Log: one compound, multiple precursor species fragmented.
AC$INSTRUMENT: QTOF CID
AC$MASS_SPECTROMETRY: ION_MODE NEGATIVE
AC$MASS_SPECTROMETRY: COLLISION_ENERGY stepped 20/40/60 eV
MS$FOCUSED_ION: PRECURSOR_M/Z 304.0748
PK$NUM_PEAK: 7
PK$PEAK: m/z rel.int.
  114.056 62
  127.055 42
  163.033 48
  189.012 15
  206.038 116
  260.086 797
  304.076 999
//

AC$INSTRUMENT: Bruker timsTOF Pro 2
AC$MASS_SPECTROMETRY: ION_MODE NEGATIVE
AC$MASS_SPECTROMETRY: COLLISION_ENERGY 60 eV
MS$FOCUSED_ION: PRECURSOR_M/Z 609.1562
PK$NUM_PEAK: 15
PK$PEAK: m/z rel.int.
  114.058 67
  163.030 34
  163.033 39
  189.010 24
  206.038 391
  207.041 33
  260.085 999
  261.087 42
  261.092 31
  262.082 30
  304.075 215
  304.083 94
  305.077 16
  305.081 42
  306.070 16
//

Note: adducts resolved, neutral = 305.0821 from 304.0748 as [M-H]-; 305.0817 from 609.1562 as [2M-H]-.
Assigned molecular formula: C16H16ClNO3. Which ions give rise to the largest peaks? from the [2M-H]- precursor, 304.075 C16H15ClNO3-, 260.085 C15H15ClNO-, 206.038 C11H9ClNO-, 163.033 C10H8Cl-, 114.058 C5H8NO2-. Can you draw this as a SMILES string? O=C(O)C1CCN(C(=O)C2C3Cc4c(Cl)cccc4C32)C1.
